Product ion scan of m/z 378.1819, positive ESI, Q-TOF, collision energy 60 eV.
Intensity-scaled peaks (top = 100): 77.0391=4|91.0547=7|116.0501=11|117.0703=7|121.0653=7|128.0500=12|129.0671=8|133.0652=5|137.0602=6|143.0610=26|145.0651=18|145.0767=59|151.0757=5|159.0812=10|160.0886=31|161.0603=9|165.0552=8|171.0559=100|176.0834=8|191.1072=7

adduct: [M+H]+
neutral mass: 377.1739
fragments: 171.0559 C10H7N2O+, 160.0886 C9H10N3+, 145.0767 C9H9N2+
formula: C22H23N3O3
rdbe: 13
smiles: COc1ccc(C2CCCN2C(=O)Nc2cccc3cccnc23)cc1OC
